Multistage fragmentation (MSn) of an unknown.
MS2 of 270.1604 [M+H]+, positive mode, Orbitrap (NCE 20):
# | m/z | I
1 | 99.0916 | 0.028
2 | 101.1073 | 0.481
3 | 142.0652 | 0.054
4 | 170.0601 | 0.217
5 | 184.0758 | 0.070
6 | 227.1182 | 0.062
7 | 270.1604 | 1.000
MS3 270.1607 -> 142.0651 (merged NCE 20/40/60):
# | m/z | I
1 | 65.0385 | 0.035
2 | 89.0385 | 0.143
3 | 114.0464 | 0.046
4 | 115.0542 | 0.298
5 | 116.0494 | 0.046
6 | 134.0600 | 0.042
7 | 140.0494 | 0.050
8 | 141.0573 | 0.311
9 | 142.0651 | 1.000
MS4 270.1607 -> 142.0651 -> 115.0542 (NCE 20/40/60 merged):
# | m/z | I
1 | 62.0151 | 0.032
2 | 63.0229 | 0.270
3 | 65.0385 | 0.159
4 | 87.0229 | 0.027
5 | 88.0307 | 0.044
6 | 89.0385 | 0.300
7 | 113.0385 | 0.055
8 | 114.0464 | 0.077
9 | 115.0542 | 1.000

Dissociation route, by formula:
C16H20N3O+ -(C6H12N2O)-> C10H8N+ -(CHN)-> C9H7+
So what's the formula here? C16H19N3O
Structure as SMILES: CN1CCN(C(=O)Cc2cccc3ncccc23)CC1
